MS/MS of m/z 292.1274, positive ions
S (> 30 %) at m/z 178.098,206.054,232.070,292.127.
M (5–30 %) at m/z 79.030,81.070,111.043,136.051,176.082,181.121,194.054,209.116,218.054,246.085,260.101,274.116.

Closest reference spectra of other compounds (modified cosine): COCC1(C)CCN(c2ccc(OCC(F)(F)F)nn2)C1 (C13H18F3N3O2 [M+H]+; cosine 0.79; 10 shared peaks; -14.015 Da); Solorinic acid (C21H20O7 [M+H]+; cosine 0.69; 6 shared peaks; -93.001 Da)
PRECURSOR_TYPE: [M+H]+
So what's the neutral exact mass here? 291.1195
Which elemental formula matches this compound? C12H16F3N3O2
Can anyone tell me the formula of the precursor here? C12H17F3N3O2+
Major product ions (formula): 232.070 C9H9F3N3O+, 206.054 C7H7F3N3O+, 178.098 C9H12N3O+
Which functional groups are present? alcohol; pyrrolidine; trifluoromethyl
Q: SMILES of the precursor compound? CC1CN(c2ccc(OCC(F)(F)F)nn2)CC1CO
MS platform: Bruker timsTOF Pro 2
Which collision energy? 40 eV
Collision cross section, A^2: 165.0
